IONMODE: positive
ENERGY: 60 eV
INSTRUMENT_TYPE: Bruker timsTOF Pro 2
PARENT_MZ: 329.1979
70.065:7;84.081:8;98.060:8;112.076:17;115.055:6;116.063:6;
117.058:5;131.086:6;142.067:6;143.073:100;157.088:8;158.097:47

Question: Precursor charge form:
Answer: [M+H]+
Question: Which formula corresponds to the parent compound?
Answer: C18H24N4O2
Question: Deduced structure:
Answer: Cc1cccc2c(CCNC(=O)NC3CCC(=O)N(C)C3)c[nH]c12
Question: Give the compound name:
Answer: 3-[2-(7-methyl-1H-indol-3-yl)ethyl]-1-(1-methyl-6-oxopiperidin-3-yl)urea
